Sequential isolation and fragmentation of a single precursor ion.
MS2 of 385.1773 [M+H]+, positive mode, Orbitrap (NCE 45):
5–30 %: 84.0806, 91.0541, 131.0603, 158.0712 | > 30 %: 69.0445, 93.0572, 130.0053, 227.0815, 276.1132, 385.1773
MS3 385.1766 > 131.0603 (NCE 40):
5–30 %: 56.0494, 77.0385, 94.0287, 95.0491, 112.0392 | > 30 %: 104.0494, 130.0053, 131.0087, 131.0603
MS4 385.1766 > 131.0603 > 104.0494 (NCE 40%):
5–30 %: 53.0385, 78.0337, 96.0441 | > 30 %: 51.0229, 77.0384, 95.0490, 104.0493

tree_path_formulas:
C22H21N6O+ -(C14H14N4O)-> C8H7N2+ -(CHN)-> C7H6N+
Based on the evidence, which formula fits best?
C22H20N6O
Which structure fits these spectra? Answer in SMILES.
Cc1nc(Nc2ccc(NC(=O)Cc3ccccc3)cc2)cc(-n2ccnc2)n1
